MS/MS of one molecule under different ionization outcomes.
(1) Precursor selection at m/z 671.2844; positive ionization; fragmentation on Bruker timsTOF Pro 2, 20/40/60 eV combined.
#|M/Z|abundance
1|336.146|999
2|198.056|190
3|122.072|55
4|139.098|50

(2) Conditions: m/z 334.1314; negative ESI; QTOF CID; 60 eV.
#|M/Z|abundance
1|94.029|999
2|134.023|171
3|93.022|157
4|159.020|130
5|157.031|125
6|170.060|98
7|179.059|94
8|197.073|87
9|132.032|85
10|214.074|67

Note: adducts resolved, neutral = 335.1386 from 671.2844 as [2M+H]+, 335.1387 from 334.1314 as [M-H]-.
Q: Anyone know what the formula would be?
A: C18H17N5O2
Q: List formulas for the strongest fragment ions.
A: from the [2M+H]+ precursor, 336.146 C18H18N5O2+, 198.056 C12H8NO2+, 139.098 C6H11N4+, 122.072 C6H8N3+
Q: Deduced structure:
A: O=C(NCc1nnc2n1CCC2)c1cccnc1Oc1ccccc1
